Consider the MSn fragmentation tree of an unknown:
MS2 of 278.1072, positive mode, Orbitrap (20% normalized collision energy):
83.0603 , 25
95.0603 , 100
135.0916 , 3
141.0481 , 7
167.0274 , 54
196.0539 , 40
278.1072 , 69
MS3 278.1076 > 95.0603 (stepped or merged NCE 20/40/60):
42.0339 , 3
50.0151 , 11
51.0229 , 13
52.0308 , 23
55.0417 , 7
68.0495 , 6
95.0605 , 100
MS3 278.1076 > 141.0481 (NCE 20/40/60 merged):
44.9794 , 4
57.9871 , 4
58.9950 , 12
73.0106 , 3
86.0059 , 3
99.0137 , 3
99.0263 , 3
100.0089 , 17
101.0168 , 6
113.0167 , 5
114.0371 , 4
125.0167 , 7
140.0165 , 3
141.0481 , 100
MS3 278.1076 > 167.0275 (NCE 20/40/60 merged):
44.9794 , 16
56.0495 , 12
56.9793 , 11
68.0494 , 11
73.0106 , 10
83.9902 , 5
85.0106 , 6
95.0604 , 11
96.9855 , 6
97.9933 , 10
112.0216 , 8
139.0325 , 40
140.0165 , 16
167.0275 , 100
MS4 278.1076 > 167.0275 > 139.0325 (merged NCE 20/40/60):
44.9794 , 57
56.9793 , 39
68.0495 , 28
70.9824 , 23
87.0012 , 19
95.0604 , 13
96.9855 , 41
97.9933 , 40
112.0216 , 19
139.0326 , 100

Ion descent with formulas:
C12H16N5OS+ -(C7H9N3OS)-> C5H7N2+
C12H16N5OS+ -(C6H7N3O)-> C6H9N2S+
C12H16N5OS+ -(C5H9N3)-> C7H7N2OS+ -(CO)-> C6H7N2S+
Q: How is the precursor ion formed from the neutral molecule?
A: [M+H]+
Q: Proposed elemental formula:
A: C12H15N5OS
Q: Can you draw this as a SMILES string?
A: Cn1nccc1CNC(=O)c1cnc(NC2CC2)s1
